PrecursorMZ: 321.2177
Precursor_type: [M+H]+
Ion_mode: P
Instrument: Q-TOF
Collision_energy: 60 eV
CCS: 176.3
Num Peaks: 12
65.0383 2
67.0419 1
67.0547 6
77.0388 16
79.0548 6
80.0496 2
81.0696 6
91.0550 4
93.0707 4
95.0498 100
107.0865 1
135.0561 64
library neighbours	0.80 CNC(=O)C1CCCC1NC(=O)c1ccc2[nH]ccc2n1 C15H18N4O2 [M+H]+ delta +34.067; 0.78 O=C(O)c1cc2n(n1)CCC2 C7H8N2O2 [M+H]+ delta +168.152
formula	C18H28N2O3
precursor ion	C18H29N2O3+
smiles	Cc1ccc(CN(C)C(=O)NC2CCOC3(CCCCC3)C2)o1
